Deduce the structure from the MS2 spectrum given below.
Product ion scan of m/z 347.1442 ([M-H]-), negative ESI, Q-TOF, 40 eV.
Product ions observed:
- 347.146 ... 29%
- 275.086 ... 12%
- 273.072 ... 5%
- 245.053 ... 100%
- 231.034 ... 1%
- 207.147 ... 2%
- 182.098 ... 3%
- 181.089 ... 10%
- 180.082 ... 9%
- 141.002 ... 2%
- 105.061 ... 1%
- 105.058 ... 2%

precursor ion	C18H23N2O3S-
formula	C18H24N2O3S
rdbe	8
groups	alcohol, tertiary amine, aniline nitrogen, sulfonamide, benzene ring
smiles	CCC(O)CN(C)Cc1cccc(NS(=O)(=O)c2ccccc2)c1
